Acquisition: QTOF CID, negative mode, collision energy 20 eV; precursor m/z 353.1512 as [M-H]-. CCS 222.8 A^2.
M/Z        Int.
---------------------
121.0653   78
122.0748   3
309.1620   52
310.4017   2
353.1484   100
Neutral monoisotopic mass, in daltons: 354.1580. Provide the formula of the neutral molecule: C20H22N2O4. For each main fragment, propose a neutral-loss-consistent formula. 309.1620 C19H21N2O2-, 122.0748 C8H10O-, 121.0653 C8H9O-. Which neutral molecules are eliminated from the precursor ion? CO2 (carbon dioxide) to 309.1620. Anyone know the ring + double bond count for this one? 11. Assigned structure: C(=O)(O)c1ccc(C(=O)N2CCC(Oc3ccc(C)c(C)c3)CC2)cn1.
